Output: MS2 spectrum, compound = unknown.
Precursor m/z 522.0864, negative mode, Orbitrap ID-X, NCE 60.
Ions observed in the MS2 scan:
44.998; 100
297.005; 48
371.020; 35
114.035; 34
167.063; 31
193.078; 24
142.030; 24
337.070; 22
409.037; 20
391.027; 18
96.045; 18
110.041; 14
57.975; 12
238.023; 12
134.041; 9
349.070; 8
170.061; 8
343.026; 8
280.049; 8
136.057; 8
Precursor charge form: [M+HCOO]-. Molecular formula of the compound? C21H15F4N5O2S. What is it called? apalutamide. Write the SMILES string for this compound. CNC(=O)c1ccc(N2C(=S)N(c3cnc(C#N)c(C(F)(F)F)c3)C(=O)C23CCC3)cc1F.
